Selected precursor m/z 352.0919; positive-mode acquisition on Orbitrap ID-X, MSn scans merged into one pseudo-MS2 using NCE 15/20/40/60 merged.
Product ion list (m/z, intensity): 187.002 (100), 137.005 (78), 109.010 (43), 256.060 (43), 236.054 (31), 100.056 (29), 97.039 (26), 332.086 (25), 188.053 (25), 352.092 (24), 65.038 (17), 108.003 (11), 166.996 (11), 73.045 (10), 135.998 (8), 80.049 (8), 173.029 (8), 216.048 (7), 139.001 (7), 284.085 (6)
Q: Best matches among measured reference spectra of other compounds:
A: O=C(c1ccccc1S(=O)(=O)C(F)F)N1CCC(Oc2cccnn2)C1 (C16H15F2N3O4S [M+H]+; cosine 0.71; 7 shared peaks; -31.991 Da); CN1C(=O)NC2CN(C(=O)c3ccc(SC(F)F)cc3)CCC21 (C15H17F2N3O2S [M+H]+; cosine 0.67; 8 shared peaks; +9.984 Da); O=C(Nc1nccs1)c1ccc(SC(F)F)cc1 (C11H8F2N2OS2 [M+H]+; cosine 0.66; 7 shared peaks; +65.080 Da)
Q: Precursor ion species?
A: [M+H]+
Q: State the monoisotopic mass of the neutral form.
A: 351.0853
Q: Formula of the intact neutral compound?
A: C16H15F2N3O2S
Q: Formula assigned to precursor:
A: C16H16F2N3O2S+
Q: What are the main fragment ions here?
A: 187.002 C8H5F2OS+; 137.005 C7H5OS+; 109.010 C6H5S+
Q: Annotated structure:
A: O=C(c1ccccc1SC(F)F)N1CCC(Oc2ccncn2)C1
